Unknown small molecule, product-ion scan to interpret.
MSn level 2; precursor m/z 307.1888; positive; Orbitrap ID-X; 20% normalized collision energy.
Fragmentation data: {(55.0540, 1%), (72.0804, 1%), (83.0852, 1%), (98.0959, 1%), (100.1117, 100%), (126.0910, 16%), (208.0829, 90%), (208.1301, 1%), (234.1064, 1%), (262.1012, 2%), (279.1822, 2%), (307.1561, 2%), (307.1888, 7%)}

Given [M+H]+, one obtains M = 307.1888 - 1.0073 = 306.1815 Da.
Neutral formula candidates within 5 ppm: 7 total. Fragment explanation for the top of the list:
C11H23FN6O3 -0.1 ppm, 2%
C19H27FS -0.7 ppm, 1%
C12H27N4O3P -1.8 ppm, 1%
C16H25F3O2 +2.8 ppm, 1%
C14H22N6O2 +3.6 ppm, 44%
Most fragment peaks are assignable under C14H22N6O2, so it is kept (+3.6 ppm, RDBE 7).
Working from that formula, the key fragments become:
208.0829 C8H10N5O2+, loss of C6H13N
126.0910 C7H12NO+, loss of C7H11N5O
100.1117 C6H14N+, loss of C8H9N5O2
Suggested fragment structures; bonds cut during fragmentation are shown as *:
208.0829 *C(=O)Nc1n[nH]nc1C(=O)N1CCCC1
126.0910 *C(=O)N1CCCCCC1
100.1117 *N1CCCCCC1
Identified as N-[4-(pyrrolidine-1-carbonyl)-1H-1,2,3-triazol-5-yl]azepane-1-carboxamide (C14H22N6O2); SMILES: O=C(Nc1n[nH]nc1C(=O)N1CCCC1)N1CCCCCC1
